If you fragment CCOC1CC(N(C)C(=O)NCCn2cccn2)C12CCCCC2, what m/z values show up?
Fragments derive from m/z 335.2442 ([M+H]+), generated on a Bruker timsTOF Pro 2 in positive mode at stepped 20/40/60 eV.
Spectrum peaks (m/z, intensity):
77.0393 (64), 79.0549 (131), 93.0704 (155), 95.0609 (169), 116.0710 (71), 121.1016 (182), 138.0665 (999), 152.1437 (134), 198.1857 (945), 224.1648 (63), 267.2073 (92), 335.2446 (142)
Ion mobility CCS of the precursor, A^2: 181.3
